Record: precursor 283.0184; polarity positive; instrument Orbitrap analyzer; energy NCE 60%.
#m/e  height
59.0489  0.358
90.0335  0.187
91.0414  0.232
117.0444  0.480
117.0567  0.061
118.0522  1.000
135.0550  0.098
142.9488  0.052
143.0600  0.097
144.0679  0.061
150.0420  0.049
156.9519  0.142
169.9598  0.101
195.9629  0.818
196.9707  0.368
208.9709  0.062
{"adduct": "[M+H]+", "neutral_mass": "282.0116", "formula": "C10H11BrN4O", "fragments": "156.9519 C5H4BrN+, 59.0489 C3H7O+", "smiles": "COCCn1cc(-c2cncc(Br)c2)nn1"}
